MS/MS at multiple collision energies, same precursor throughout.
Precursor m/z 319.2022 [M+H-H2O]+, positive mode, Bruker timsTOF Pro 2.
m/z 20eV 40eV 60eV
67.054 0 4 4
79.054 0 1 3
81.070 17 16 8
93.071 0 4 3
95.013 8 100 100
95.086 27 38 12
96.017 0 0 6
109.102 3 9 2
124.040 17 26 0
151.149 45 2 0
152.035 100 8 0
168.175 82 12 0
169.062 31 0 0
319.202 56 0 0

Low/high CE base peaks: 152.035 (C7H6NO3+) / 95.013 (C5H3O2+).
fragments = 169.062 C7H9N2O3+; 168.175 C11H22N+; 152.035 C7H6NO3+; 151.149 C11H19+; 124.040 C6H6NO2+; 95.086 C7H11+; 95.013 C5H3O2+; 81.070 C6H9+
formula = C18H28N2O4
smiles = CC(C)(C)C1CCC(O)(CNC(=O)CNC(=O)c2ccoc2)CC1
